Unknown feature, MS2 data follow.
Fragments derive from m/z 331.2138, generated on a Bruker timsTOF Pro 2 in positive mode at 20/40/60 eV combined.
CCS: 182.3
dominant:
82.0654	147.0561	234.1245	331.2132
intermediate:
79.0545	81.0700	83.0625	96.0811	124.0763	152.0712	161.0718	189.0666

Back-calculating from [M+H]+, 331.2138 - 1.0073 yields a neutral mass of 330.2065 Da.
Mass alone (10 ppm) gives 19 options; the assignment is C18H26N4O2, error +2.9 ppm, RDBE 8.
Major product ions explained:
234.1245 C12H16N3O2+, loss of C6H11N
189.0666 C10H9N2O2+, loss of C8H18N2
152.0712 C8H10NO2+, loss of C10H17N3
147.0561 C8H7N2O+, loss of C10H20N2O
96.0811 C6H10N+, loss of C12H17N3O2
83.0625 C4H7N2+, loss of C14H20N2O2
82.0654 C5H8N+, loss of C13H19N3O2
Final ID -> CCN1C(=O)CCC(C(=O)N2CC=C(C)CC2)C1c1ccnn1C | C18H26N4O2
